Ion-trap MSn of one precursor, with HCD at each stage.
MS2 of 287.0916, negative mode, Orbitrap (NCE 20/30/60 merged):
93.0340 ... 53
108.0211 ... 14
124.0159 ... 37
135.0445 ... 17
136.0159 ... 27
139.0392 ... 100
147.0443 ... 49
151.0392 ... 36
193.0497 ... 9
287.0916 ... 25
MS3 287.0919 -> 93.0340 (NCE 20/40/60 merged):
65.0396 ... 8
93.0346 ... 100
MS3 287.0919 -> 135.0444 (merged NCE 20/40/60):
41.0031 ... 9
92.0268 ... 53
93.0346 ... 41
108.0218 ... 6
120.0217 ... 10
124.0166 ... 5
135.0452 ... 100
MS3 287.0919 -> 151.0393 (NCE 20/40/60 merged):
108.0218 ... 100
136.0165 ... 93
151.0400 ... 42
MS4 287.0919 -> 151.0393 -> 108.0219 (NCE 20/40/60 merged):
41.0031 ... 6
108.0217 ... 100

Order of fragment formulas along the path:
C16H15O5- -(C10H10O4)-> C6H5O-
C16H15O5- -(C8H8O3)-> C8H7O2-
C16H15O5- -(C8H8O2)-> C8H7O3- -(C2H3O)-> C6H4O2-
{"adduct": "[M-H]-", "formula": "C16H16O5", "class": "Linear 1,3-diarylpropanoids", "smiles": "COc1cc(O)cc(O)c1CCC(=O)c1ccc(O)cc1", "name": "Loureirin D", "reported_from": "Dracaena cochinchinensis"}
